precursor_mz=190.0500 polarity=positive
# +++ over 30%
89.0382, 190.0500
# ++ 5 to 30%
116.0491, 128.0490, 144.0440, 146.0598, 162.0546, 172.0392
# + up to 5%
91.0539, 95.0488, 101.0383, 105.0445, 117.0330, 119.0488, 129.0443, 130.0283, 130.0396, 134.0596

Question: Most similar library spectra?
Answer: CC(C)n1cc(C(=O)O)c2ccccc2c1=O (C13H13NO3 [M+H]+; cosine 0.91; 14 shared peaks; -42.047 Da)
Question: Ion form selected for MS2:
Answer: [M+H]+
Question: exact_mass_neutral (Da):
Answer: 189.0426
Question: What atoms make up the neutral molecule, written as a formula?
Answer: C10H7NO3
Question: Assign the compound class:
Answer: Organoheterocyclic compounds > Isoquinolines and derivatives
Question: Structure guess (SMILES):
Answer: O=C(O)c1c[nH]c(=O)c2ccccc12
Question: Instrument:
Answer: Orbitrap ID-X
Question: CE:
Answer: stepped or merged NCE 20/45/60
